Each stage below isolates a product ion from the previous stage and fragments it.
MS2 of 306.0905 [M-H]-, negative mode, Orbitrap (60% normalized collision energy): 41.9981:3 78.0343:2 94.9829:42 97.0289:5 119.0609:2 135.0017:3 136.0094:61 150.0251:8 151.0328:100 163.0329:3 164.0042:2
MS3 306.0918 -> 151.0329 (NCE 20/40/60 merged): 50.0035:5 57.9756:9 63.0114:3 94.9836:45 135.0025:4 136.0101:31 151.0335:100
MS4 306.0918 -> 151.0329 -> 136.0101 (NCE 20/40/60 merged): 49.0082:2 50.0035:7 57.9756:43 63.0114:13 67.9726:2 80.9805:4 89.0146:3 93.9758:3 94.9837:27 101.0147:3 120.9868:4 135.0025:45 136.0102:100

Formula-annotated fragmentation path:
C14H16N3O3S- -(C7H9NO3)-> C7H7N2S- -(CH3)-> C6H4N2S-
Q: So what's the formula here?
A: C14H17N3O3S
Q: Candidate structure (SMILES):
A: c1c(C(=O)N2CCC(CC(=O)O)C2)sc2c1c(C)nn2C
